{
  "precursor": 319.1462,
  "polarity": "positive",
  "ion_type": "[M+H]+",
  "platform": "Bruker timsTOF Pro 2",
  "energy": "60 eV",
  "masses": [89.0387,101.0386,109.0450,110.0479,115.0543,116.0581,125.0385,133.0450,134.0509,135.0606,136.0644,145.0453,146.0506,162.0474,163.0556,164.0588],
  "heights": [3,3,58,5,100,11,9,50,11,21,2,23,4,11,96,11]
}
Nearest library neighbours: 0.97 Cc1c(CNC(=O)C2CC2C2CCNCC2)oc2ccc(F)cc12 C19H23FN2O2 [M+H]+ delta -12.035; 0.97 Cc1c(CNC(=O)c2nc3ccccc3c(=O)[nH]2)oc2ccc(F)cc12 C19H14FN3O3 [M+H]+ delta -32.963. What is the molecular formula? C17H19FN2O3. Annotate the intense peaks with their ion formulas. 163.0556 C10H8FO+; 115.0543 C9H7+; 109.0450 C7H6F+. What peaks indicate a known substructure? 109.0450 = fluorobenzyl. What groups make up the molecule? amide; lactam; benzene ring; furan; aryl fluoride. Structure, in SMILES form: C(NC(=O)C1CCN(C)C(=O)C1)c1oc2ccc(F)cc2c1C.
